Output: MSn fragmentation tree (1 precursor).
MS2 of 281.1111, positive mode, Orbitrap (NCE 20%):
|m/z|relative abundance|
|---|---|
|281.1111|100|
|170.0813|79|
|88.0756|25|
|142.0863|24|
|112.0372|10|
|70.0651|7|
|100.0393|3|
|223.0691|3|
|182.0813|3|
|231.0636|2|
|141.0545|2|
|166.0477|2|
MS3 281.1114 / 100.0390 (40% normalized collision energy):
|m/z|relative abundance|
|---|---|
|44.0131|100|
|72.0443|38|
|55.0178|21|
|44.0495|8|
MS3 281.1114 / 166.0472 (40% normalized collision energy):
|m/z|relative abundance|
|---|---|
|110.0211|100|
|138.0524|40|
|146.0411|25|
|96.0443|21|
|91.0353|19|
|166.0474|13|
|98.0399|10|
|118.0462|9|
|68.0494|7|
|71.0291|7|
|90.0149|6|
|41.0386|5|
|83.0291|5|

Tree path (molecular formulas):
C11H16F3N2O3+, minus C7H10F3NO gives C4H6NO2+
C11H16F3N2O3+, minus C5H9NO2 gives C6H7F3NO+
Adduct	[M+H]+
Formula	C11H15F3N2O3
Smiles	O=C1CC(C(=O)N2CC(CO)C2)CN1CC(F)(F)F
